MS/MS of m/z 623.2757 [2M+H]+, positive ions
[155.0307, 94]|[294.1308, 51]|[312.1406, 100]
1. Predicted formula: C16H19F2NO3
2. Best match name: 3-[1-(2,3-difluoro-4-methylbenzoyl)piperidin-3-yl]propanoic acid
3. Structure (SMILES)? Cc1ccc(C(=O)N2CCCC(CCC(=O)O)C2)c(F)c1F
4. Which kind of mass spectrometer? Bruker timsTOF Pro 2
5. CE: 40 eV
6. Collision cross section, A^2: 231.0
